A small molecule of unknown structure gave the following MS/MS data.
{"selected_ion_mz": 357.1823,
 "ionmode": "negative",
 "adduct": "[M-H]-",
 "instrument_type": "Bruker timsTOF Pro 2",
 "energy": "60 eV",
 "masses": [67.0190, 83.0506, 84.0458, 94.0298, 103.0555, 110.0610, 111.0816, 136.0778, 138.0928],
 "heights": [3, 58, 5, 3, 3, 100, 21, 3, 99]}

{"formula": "C20H26N2O4", "groups": "carboxylic acid; amide; benzene ring; piperazine", "smiles": "CC1(C)CN(C(=O)C2CC2)CCN1C(=O)CCc1ccc(C(=O)O)cc1"}
